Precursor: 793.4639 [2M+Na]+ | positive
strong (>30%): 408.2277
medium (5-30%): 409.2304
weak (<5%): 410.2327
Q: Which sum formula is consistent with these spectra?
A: C22H31N3O3
Q: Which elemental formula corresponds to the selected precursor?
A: C44H62N6NaO6+
Q: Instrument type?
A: Bruker timsTOF Pro 2
Q: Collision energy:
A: 40 eV
Q: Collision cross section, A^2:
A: 281.6
